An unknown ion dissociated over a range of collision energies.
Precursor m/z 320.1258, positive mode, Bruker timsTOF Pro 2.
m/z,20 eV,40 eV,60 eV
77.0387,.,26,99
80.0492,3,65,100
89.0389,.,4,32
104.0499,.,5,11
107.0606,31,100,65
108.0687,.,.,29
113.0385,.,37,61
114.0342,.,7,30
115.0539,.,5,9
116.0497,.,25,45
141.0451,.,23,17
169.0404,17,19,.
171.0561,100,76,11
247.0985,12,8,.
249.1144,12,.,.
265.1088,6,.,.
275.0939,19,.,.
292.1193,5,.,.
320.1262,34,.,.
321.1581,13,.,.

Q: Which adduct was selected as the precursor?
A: [M+H]+
Q: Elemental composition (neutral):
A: C16H13N7O
Q: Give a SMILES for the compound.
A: Cc1cnc(Cn2nnc3c(cnn3-c3ccccc3)c2=O)cn1
